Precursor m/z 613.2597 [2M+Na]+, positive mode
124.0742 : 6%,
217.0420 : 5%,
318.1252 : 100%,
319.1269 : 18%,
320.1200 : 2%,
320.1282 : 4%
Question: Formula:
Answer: C14H21N3O2S
Question: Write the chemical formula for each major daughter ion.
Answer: 124.0742 C5H11NNaO+
Question: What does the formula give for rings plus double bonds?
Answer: 6
Question: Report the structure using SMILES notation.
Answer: CC1CCc2nc(NC(=O)N3CCC(O)CC3)sc2C1
Question: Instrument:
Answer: Bruker timsTOF Pro 2
Question: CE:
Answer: 20/40/60 eV combined
Question: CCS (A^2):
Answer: 256.3
